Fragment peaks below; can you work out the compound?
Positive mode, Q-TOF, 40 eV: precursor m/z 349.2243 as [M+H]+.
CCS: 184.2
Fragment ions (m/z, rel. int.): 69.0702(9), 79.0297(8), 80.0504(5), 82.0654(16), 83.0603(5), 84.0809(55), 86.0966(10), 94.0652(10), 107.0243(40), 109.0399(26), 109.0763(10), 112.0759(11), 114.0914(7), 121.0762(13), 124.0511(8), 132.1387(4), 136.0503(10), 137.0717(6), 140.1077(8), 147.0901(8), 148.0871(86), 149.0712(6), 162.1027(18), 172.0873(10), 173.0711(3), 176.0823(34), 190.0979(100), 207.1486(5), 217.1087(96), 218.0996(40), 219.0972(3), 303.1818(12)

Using [M+H]+, the arithmetic 349.2243 - 1.0073 gives 348.2170 Da for M.
There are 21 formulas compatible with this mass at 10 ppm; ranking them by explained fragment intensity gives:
C18H28N4O3 +2.5 ppm, 94%
C16H25FN8 -4.6 ppm, 76%
C15H30ClFN6 -9.8 ppm, 71%
C18H28N4O3 accounts for m/z 140.1077 as C8H14NO+, something the runner-up C16H25FN8 cannot do.
Looks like C18H28N4O3 is the answer: fragments fit, +2.5 ppm, RDBE 7.
Annotated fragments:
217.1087 C11H13N4O+, loss of C7H16O2
190.0979 C10H12N3O+, loss of C8H17NO2
148.0871 C8H10N3+, loss of C10H19NO3
107.0243 C5H3N2O+, loss of C13H26N2O2
84.0809 C5H10N+, loss of C13H19N3O3; tetrahydropyridinium (piperidine type)
Structural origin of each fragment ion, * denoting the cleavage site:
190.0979 *C1CCN(c2oc(C)nc2C#N)CC1
107.0243 *c1oc(C)nc1C#N
Note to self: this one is CCOCC(NC(=O)C1CCN(c2oc(C)nc2C#N)CC1)C(C)C, C18H28N4O3.
